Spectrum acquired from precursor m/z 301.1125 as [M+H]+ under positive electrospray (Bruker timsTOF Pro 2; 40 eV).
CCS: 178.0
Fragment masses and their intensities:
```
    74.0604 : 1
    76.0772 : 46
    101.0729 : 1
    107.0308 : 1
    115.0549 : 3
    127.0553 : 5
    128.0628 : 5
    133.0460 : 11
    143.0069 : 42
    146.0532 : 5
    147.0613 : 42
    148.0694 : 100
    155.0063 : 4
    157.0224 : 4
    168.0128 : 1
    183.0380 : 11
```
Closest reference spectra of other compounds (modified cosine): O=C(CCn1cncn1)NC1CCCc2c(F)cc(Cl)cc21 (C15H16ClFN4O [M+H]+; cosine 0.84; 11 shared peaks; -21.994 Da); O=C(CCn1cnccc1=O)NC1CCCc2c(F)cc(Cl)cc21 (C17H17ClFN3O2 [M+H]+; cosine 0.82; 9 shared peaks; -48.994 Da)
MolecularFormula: C14H18ClFN2O2
Fragment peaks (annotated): 148.0694 C10H9F+, 147.0613 C10H8F+, 143.0069 C7H5ClF+, 133.0460 C9H6F+, 76.0772 C3H10NO+
The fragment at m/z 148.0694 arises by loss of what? C4H10ClN2O2
Annotation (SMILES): CN(CCO)C(=O)NC1CC(c2ccc(F)c(Cl)c2)C1
